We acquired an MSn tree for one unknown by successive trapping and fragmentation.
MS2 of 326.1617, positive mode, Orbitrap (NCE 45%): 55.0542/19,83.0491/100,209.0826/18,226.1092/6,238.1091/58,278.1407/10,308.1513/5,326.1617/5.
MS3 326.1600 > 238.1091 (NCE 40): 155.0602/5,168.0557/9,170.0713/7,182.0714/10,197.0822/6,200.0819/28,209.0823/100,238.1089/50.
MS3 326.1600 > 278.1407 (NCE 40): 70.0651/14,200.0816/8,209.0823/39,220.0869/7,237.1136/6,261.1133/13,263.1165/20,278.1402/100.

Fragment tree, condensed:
C17H20N5O2+ -(C4H8O2)-> C13H12N5+
C17H20N5O2+ -(CH4O2)-> C16H16N5+
{"adduct": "[M+H]+", "formula": "C17H19N5O2", "smiles": "Cc1nc(NCC2(O)CCOC2)c2cnn(-c3ccccc3)c2n1"}
